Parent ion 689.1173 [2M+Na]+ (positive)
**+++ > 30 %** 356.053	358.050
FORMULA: C14H12ClN5O3
INSTRUMENT: Bruker timsTOF Pro 2
COLLISION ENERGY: 20 eV
CCS: 246.4
